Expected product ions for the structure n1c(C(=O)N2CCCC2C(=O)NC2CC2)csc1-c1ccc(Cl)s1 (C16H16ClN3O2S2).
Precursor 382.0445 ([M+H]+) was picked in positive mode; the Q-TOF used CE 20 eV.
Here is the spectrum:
Major (> 30 %) at m/z 296.993.
Moderate (5–30 %) at m/z 227.935,324.987.
CCS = 261.8
